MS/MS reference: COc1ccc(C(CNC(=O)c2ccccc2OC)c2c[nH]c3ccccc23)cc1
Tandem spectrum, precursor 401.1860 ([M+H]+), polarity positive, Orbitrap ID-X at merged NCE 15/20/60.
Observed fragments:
strong (over 30%): m/z 135.0436 [C8H7O2+]	284.1279 [C17H18NO3+]
medium (5 to 30%): m/z 95.0487 [C6H7O+]
weak (up to 5%): m/z 79.0538 [C6H7+]	105.0443	293.1284 [C18H17N2O2+]
